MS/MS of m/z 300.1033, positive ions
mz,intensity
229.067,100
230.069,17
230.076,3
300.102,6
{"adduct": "[M+H-CH3OH]+", "neutral_mass": "331.1220", "formula": "C18H18FNO4", "smiles": "COC(=O)CCNC(=O)c1ccc(-c2ccc(OC)cc2)cc1F", "instrument": "Bruker timsTOF Pro 2", "collision_energy": "20 eV", "ccs": "170.0"}
